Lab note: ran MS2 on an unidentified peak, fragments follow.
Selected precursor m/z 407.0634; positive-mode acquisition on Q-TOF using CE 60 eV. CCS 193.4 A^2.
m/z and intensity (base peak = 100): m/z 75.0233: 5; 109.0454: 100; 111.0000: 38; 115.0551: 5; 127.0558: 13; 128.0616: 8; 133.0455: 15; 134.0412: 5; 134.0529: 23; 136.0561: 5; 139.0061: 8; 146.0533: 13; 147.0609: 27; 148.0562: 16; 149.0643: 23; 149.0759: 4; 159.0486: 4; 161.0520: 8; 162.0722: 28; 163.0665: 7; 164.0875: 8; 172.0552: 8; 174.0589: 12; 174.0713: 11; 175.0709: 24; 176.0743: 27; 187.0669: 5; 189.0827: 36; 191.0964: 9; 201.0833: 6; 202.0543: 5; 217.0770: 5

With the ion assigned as [M+H]+, the free molecule has mass 407.0634 - 1.0073 = 406.0561.
Taking C19H16ClFN2O3S from the 269 candidates at 10 ppm (+1.7 ppm error, RDBE 12).
The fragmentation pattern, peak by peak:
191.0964 C11H12FN2+, loss of C8H5ClO3S
189.0827 C11H10FN2+, loss of C8H7ClO3S
147.0609 C10H8F+, loss of C9H9ClN2O3S
134.0529 C9H7F+, loss of C10H10ClN2O3S
133.0455 C9H6F+, loss of C10H11ClN2O3S
111.0000 C6H4Cl+, loss of C13H13FN2O3S
109.0454 C7H6F+, loss of C12H11ClN2O3S; fluorobenzyl
Record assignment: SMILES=n1c(C2(c3cc(F)ccc3C)CC2)noc1CS(=O)(=O)c1ccc(Cl)cc1; formula=C19H16ClFN2O3S
